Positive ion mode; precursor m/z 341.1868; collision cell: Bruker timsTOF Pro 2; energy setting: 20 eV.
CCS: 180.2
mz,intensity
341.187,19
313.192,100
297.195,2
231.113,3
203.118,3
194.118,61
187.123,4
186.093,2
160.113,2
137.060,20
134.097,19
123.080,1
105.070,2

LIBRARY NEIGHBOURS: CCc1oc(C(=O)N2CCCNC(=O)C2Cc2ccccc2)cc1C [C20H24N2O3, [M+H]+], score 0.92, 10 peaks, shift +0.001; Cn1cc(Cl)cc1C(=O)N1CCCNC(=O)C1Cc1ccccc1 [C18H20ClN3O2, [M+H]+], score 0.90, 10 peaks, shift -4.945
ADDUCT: [M+H]+
NEUTRAL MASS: 340.1787
FORMULA: C20H24N2O3
FRAGMENTS: 313.192 C19H25N2O2+, 194.118 C11H16NO2+, 187.123 C12H15N2+, 137.060 C8H9O2+, 134.097 C9H12N+
GROUPS: amide, lactam, benzene ring, furan
SMILES: CC(C)c1ccoc1C(=O)N1CCCNC(=O)C1Cc1ccccc1
NAME: 3-benzyl-4-[3-(propan-2-yl)furan-2-carbonyl]-1,4-diazepan-2-one
